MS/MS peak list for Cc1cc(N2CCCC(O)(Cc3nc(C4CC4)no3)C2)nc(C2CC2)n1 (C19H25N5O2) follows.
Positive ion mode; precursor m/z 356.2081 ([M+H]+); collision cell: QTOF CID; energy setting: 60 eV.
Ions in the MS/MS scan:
[232.145,1000], [230.165,59], [228.150,30], [214.135,31], [204.150,68], [204.113,84], [202.134,32], [176.119,503], [175.111,33], [174.104,33], [162.103,469], [160.088,28], [150.104,46], [149.106,27], [148.087,43], [135.092,87], [133.077,200], [124.076,313], [96.081,96], [68.050,35]
